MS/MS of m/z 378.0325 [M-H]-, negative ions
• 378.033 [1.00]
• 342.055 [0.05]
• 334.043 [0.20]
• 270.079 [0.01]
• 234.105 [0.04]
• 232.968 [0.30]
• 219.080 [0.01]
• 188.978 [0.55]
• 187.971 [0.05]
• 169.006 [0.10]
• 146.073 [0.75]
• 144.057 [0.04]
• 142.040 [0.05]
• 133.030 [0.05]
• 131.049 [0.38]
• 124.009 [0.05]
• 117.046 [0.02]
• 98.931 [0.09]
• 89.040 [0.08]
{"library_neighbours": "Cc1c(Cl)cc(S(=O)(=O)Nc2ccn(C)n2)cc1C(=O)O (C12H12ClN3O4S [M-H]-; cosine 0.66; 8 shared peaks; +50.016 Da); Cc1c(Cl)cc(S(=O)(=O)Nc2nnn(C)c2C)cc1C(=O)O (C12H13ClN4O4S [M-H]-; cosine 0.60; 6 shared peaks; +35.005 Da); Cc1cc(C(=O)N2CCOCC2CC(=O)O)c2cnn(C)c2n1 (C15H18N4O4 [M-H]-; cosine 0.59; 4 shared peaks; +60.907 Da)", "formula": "C16H14ClN3O4S", "precursor_ion": "C16H13ClN3O4S-", "fragments": "232.968 C8H6ClO4S-; 188.978 C7H6ClO2S-; 146.073 C8H8N3-", "rdbe": "11", "groups": "carboxylic acid, aniline nitrogen, nitrile, sulfonamide, benzene ring, aryl chloride", "smiles": "CNc1ccc(C#N)cc1NS(=O)(=O)c1cc(C(=O)O)cc(C)c1Cl", "name": "4-chloro-3-{[5-cyano-2-(methylamino)phenyl]sulfamoyl}-5-methylbenzoic acid", "instrument": "Bruker timsTOF Pro 2", "collision_energy": "stepped 20/40/60 eV", "ccs": "180.8"}
